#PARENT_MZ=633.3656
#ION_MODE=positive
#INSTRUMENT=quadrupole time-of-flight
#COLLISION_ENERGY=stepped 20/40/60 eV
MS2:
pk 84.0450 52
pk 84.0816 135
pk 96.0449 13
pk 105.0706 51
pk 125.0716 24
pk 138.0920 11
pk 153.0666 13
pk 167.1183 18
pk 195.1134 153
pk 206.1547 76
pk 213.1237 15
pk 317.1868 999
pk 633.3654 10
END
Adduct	[2M+H]+
Formula	C18H24N2O3
Smiles	O=C1CCC(C(=O)N2CCC(OCCc3ccccc3)CC2)N1
Name	(5R)-5-[4-(2-phenylethoxy)piperidine-1-carbonyl]pyrrolidin-2-one
